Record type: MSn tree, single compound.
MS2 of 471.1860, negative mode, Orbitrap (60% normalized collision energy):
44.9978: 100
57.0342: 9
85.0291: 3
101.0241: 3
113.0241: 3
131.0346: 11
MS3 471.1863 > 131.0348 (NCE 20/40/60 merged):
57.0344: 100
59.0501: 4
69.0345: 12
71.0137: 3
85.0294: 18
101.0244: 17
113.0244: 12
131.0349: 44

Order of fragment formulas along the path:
C22H31O11- -(C17H24O7)-> C5H7O4-
{"adduct": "[M+HCOO]-", "formula": "C21H30O9", "class": "Prenol lipids / Sesquiterpenoids", "smiles": "C=C(C(=O)OC1CC2(C)C(O)CCC(C=O)C2C(O)C1C(=C)C(=O)OC)C(O)CO"}
